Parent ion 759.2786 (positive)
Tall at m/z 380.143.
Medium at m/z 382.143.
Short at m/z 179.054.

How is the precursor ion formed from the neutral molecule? [2M+H]+. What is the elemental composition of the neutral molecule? C21H21N3O2S. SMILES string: Cc1cc(Oc2ncccn2)ccc1NC(=O)c1cc2c(s1)CCCCC2. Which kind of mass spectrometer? Bruker timsTOF Pro 2. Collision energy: 40 eV. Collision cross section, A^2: 276.7.
